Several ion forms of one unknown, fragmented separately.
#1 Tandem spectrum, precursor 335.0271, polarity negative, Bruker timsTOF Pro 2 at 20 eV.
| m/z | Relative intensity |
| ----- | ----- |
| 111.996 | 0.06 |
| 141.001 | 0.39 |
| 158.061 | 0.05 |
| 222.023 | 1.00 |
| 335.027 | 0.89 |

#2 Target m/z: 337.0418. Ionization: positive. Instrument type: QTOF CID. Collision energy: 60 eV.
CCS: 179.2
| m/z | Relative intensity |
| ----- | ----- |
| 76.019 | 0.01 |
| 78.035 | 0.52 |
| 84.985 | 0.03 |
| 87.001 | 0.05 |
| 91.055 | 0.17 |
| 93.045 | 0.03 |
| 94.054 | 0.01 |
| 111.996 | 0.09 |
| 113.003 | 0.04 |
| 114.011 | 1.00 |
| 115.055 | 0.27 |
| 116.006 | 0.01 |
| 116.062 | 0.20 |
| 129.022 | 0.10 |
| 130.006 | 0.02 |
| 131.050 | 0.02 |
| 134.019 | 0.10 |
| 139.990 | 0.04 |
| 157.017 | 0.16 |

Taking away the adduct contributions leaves 336.0344 from 335.0271 as [M-H]-; 336.0345 from 337.0418 as [M+H]+.
1. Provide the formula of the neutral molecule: C15H13ClN2O3S
2. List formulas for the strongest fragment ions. from the [M-H]- precursor, 222.023 C10H8NO3S-; 158.061 C10H8NO-; 141.001 C6H5O2S-; 111.996 C5H3ClN-
3. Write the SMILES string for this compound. O=C(NC1CCS(=O)(=O)c2ccccc21)c1ccncc1Cl
4. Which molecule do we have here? 3-chloro-N-(1,1-dioxo-3,4-dihydro-2H-1lambda6-benzothiopyran-4-yl)pyridine-4-carboxamide
